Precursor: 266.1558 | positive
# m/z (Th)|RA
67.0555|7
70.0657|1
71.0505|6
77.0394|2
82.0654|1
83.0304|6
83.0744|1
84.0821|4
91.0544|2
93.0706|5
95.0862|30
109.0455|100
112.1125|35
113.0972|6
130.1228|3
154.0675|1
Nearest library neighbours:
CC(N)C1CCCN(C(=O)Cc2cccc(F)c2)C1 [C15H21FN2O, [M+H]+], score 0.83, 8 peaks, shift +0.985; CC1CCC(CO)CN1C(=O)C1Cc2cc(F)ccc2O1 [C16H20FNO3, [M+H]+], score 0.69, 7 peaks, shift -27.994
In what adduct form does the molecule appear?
[M+H]+
Which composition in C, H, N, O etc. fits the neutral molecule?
C15H20FNO2
Annotate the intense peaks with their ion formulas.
112.1125 C7H14N+; 109.0455 C7H6F+; 95.0862 C7H11+; 71.0505 C4H7O+; 67.0555 C5H7+
Degree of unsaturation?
6
What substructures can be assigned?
amide, alcohol, benzene ring, pyrrolidine, aryl fluoride
Write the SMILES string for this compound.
CCC1(CO)CCCN1C(=O)Cc1cccc(F)c1
Instrument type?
Bruker timsTOF Pro 2
CE:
40 eV
Collision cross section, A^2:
159.8
